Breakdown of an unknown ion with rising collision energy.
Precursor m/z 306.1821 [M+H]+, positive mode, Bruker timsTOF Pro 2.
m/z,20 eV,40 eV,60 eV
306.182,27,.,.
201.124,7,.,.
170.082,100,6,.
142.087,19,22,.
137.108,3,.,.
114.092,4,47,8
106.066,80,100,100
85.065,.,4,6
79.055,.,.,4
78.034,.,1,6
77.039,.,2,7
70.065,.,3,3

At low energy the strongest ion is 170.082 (C8H12NO3+), but at high energy 106.066 (C7H8N+) outgrows it.
Anyone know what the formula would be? C16H23N3O3
Connectivity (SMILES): CN(CCc1ccncc1)C(=O)CN1CCCCC(O)C1=O
